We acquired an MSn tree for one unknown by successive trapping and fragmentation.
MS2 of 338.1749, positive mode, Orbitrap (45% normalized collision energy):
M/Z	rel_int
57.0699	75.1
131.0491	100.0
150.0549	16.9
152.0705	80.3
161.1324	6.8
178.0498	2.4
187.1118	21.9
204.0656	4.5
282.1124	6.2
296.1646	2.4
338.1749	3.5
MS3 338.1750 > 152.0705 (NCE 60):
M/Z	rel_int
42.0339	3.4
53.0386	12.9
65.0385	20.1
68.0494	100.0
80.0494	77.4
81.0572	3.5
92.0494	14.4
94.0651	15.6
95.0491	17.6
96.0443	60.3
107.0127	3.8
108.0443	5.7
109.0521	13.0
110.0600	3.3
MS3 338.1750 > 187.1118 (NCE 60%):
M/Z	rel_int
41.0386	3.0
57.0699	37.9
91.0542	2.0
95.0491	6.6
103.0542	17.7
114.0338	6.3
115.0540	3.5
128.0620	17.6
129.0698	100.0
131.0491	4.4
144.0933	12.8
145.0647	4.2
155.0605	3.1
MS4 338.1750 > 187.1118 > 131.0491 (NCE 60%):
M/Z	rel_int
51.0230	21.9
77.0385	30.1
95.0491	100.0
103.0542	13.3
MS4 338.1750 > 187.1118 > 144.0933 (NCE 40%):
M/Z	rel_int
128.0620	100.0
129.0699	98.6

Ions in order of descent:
C21H24NO3+ -(C13H14O)-> C8H10NO2+
C21H24NO3+ -(C8H9NO2)-> C13H15O+ -(C4H8)-> C9H7O+
C21H24NO3+ -(C8H9NO2)-> C13H15O+ -(C2H3O)-> C11H12+
{"adduct": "[M+H]+", "formula": "C21H23NO3", "class": "Cinnamic acids and derivatives / Cinnamic acid amides", "smiles": "CC(C)(C)c1ccc(C=CC(=O)Nc2ccc3c(c2)OCCO3)cc1"}
